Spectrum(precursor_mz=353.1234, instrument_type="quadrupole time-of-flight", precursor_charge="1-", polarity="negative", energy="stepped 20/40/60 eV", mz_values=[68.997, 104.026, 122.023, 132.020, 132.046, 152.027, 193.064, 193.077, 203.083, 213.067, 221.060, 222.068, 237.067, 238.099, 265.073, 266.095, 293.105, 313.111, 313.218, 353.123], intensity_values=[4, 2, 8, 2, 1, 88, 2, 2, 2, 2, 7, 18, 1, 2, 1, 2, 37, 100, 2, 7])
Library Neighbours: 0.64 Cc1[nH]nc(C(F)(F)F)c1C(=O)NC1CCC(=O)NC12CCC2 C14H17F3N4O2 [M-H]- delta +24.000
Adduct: [M-H]-
Neutral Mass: 354.1304
Candidate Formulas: C8H19ClF4N8O (+0.1 ppm), C16H17F3N4O2 (+0.9 ppm), C9H17F3N10S (-1.0 ppm); 82 CHNOPSFCl formulas within 10 ppm
Formula: C16H17F3N4O2
Groups: amide, benzene ring, pyrazole, trifluoromethyl
Smiles: CCNC(=O)c1ccc(C)c(NC(=O)c2ccnn2CC(F)(F)F)c1
